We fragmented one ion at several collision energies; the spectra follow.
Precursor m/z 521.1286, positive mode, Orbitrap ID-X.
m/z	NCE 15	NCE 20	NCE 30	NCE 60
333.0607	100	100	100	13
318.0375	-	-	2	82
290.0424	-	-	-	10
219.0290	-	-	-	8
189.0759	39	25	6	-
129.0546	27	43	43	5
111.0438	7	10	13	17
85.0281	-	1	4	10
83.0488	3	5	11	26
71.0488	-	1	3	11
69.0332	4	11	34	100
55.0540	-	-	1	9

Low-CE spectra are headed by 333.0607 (C16H13O8+); high-CE spectra are headed by 69.0332 (C4H5O+).
Which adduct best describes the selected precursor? [M+H]+. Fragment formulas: 333.0607 C16H13O8+; 318.0375 C15H10O8+; 290.0424 C14H10O7+; 189.0759 C8H13O5+; 129.0546 C6H9O3+; 111.0438 C6H7O2+; 85.0281 C4H5O2+; 83.0488 C5H7O+. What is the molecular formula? C24H24O13. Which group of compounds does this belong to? Phenylpropanoids and polyketides > Flavonoids > Flavonoid glycosides. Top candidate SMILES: COc1c(O)cc(-c2oc3cc(O)cc(O)c3c(=O)c2OC2OC(C)C(OC(C)=O)C(O)C2O)cc1O.
